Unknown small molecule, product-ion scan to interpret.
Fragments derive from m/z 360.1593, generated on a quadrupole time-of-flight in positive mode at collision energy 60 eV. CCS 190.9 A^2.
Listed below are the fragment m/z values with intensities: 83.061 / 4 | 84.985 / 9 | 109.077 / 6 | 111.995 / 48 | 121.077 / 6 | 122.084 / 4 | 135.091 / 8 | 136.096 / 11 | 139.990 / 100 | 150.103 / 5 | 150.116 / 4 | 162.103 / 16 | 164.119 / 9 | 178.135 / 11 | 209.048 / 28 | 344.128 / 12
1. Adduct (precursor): [M+H]+
2. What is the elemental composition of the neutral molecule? C18H22ClN5O
3. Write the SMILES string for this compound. c1(C(=O)N2CCN(c3cc(C)nc(C(C)C)n3)CC2)ccncc1Cl
4. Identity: 4-[4-(3-chloropyridine-4-carbonyl)piperazin-1-yl]-6-methyl-2-(propan-2-yl)pyrimidine
